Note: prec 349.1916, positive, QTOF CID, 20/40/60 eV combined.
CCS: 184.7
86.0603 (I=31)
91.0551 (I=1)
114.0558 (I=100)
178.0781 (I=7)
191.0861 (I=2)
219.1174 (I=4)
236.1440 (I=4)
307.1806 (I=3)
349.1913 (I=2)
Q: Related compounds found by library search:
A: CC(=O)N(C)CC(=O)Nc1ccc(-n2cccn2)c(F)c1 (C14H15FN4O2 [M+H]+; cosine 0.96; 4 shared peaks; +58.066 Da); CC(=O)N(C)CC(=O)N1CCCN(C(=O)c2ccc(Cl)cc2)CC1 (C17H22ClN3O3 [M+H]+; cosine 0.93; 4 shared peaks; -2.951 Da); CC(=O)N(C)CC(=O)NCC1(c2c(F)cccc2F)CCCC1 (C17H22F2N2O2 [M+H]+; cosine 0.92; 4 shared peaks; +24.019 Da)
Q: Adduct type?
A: [M+H]+
Q: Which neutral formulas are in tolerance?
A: C15H29F4O2P (+0.6 ppm), C22H24N2O2 (+1.6 ppm), C12H25FN8OS (-3.7 ppm), C9H26F2N8O2S (-7.0 ppm), C11H24N8O5 (-7.6 ppm); 42 CHNOPSFCl formulas within 10 ppm
Q: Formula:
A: C22H24N2O2
Q: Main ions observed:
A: 236.1440 C17H18N+, 219.1174 C17H15+, 178.0781 C14H10+, 114.0558 C5H8NO2+, 86.0603 C4H8NO+
Q: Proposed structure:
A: CC(=O)N(C)CC(=O)NCC1CC2c3ccccc3C1c1ccccc12
